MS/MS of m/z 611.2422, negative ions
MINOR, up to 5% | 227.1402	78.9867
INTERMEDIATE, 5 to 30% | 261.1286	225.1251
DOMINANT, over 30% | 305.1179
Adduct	[2M-H]-
Formula	C12H22N2O5S
Fragments	305.1179 C12H21N2O5S-; 225.1251 C11H17N2O3-
Name	1-(2-methanesulfonamido-3-methylpentanoyl)pyrrolidine-3-carboxylic acid
Smiles	CCC(C)C(NS(C)(=O)=O)C(=O)N1CCC(C(=O)O)C1
Instrument	Bruker timsTOF Pro 2
Collision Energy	40 eV
Ccs	238.5
